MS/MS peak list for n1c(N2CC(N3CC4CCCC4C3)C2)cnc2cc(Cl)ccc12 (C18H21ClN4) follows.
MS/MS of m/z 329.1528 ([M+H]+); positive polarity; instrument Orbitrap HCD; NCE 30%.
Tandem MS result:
124.1119 = 100 [C8H14N+] | 220.0637 = 72 [C11H11ClN3+] |
136.1120 = 26 [C9H14N+] | 329.1526 = 26 [C18H22ClN4+] |
192.0323 = 26 [C9H7ClN3+] | 218.0481 = 14 [C11H9ClN3+] |
150.1276 = 7 [C10H16N+] | 138.1276 = 4 [C9H16N+] |
165.1386 = 4 [C10H17N2+] | 286.1110 = 2 [C16H17ClN3+]
